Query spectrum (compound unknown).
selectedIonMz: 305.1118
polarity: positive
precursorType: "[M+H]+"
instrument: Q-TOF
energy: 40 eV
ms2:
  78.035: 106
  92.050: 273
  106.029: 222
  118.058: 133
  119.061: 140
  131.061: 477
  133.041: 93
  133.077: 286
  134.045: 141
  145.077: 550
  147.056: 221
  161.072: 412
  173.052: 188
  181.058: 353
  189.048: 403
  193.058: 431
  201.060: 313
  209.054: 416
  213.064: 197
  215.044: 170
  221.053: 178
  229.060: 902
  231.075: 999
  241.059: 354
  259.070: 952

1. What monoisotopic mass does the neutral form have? 304.1035
2. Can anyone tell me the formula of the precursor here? C13H16F3N2O3+
3. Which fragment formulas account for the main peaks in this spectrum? 259.070 C11H10F3N2O2+, 231.075 C10H10F3N2O+, 229.060 C10H8F3N2O+
4. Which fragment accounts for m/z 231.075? C10H10F3N2O+
5. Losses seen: C2H6O (ethanol) to 259.070; C3H6O2 (C3H6O2 (methyl acetate or propionic acid)) to 231.075
6. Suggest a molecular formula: C13H15F3N2O3
7. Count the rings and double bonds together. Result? 6
8. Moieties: ester; aniline nitrogen; pyridine; morpholine; trifluoromethyl
9. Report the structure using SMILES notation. C(=O)(OCC)c1cccnc1N1CCOC(C(F)(F)F)C1
